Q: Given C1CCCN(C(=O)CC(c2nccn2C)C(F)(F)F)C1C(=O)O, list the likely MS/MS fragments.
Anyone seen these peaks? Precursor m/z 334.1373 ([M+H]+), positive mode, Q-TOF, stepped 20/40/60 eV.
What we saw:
| m/z | rel. int. | ion |
|---|---|---|
| 84.0817 | 4 | C5H10N+ |
| 107.0610 | 4 |  |
| 113.0516 | 3 |  |
| 137.0517 | 7 |  |
| 157.0580 | 9 |  |
| 163.0486 | 26 | C6H6F3N2+ |
| 177.0642 | 6 | C7H8F3N2+ |
| 185.0528 | 2 |  |
| 205.0597 | 100 | C10H9N2O3+ |
| 223.0699 | 7 |  |
| 334.1380 | 19 | C14H19F3N3O3+ |
